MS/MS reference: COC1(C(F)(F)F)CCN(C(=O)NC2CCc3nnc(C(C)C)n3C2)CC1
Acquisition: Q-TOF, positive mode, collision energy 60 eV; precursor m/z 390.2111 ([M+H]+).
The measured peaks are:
idx | mz | Int. %
1 | 125.096 | 15
2 | 138.103 | 4
3 | 148.088 | 4
4 | 149.095 | 4
5 | 164.119 | 19
6 | 191.094 | 15
7 | 192.101 | 14
8 | 207.124 | 100
